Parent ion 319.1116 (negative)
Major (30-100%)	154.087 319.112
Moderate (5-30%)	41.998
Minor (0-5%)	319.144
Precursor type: [M-H]-. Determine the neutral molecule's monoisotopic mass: 320.1195. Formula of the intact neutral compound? C16H20N2O3S. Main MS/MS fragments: 154.087 C8H12NO2-, 41.998 CNO-. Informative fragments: 41.998 = cyanate. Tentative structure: O=C(Cc1csc(C2CC2)n1)NC1C2CCC(C2)C1C(=O)O. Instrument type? Orbitrap ID-X. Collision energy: stepped or merged NCE 20/30/60.
